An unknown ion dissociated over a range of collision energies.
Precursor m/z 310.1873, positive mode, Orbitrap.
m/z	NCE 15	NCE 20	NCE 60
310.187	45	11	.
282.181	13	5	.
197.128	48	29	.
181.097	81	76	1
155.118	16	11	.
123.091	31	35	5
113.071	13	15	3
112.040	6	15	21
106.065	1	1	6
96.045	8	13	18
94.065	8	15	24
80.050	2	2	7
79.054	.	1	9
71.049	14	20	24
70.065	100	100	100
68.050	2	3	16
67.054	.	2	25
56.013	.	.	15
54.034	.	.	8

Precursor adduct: [M+H]+. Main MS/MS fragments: 197.128 C10H17N2O2+, 181.097 C9H13N2O2+, 155.118 C8H15N2O+, 123.091 C7H11N2+, 113.071 C5H9N2O+, 112.040 C5H6NO2+, 96.045 C5H6NO+, 94.065 C6H8N+. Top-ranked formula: C14H23N5O3. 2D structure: COCc1cn(C2CCN(C(=O)NC3CCOCC3)C2)nn1.
